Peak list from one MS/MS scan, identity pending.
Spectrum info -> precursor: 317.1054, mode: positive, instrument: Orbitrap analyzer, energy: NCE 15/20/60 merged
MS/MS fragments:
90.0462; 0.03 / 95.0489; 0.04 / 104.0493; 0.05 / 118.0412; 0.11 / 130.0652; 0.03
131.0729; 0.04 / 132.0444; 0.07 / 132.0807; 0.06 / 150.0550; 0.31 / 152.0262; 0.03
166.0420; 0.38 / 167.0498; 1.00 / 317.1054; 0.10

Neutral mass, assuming [M+H]+: 317.1054 - 1.0073 = 316.0981 Da.
My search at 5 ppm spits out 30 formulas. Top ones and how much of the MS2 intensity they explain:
C12H14F2N4O4 -0.6 ppm, 100%
C17H17ClN2O2 +0.8 ppm, 100%
C16H17N2O3P +1.4 ppm, 100%
C13H18FN2O4P -2.2 ppm, 100%
C15H13FN4O3 +3.0 ppm, 100%
Although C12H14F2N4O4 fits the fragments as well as C17H17ClN2O2 does, the formula is C17H17ClN2O2 (+0.8 ppm, RDBE 10).
Annotated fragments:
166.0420 C9H9ClN+, loss of C8H9NO2
150.0550 C8H8NO2+, loss of C9H10ClN
132.0807 C9H10N+, loss of C8H8ClNO2
132.0444 C8H6NO+, loss of C9H12ClNO
104.0493 C7H6N+, loss of C10H12ClNO2
Q: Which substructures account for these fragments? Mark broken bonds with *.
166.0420 *N1CCCc2cc(Cl)ccc21
150.0550 *Cc1ccc(C(=O)NO)cc1
132.0807 *c1ccc2c(c1)CCCN2*
132.0444 *Cc1ccc(C(=O)N*)cc1
Answer: C17H17ClN2O2, C1CCN(Cc2ccc(C(=O)NO)cc2)c2ccc(Cl)cc21
Isomeric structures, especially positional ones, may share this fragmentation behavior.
